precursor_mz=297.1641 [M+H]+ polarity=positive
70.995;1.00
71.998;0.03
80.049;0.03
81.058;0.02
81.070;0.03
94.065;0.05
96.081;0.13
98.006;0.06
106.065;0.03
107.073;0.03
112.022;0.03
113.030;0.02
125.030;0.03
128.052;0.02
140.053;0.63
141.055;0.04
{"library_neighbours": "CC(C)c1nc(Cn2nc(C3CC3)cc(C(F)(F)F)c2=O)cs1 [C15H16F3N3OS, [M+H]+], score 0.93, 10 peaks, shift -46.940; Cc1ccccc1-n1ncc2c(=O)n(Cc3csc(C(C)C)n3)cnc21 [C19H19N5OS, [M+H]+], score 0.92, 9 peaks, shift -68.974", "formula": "C15H24N2O2S", "precursor_ion": "C15H25N2O2S+", "fragments": "140.053 C7H10NS+, 98.006 C4H4NS+, 96.081 C6H10N+, 94.065 C6H8N+, 81.070 C6H9+", "smiles": "CC(C)c1nc(CN2CCCC(CCC(=O)O)C2)cs1", "instrument": "Bruker timsTOF Pro 2", "collision_energy": "60 eV", "ccs": "169.0"}
